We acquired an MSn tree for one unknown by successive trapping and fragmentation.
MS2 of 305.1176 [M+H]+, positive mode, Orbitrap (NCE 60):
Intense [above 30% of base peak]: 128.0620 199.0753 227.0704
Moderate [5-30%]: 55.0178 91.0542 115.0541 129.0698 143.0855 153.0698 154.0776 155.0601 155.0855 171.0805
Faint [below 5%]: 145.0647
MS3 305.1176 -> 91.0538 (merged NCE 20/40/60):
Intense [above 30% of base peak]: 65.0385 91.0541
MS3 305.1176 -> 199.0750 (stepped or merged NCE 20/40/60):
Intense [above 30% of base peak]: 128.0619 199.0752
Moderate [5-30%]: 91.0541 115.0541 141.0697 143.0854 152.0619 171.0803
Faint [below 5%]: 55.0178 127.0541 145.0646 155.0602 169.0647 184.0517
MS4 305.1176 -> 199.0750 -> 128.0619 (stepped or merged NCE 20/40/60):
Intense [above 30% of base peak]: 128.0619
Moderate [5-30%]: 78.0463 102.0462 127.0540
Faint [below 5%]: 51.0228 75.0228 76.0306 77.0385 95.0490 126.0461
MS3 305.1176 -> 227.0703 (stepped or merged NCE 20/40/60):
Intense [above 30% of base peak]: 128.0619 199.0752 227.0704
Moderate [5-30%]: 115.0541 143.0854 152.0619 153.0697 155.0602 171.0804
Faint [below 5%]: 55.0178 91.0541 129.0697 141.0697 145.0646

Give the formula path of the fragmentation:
C20H17O3+ -(C13H10O3)-> C7H7+
C20H17O3+ -(C7H6O)-> C13H11O2+
C20H17O3+ -(C6H6)-> C14H11O3+
Suggest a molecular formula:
C20H16O3
Into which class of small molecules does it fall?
Coumarins and derivatives
Best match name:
6-benzyl-3,5-dimethyl-7H-furo[3,2-g]chromen-7-one
Can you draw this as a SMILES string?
Cc1coc2cc3oc(=O)c(Cc4ccccc4)c(C)c3cc12
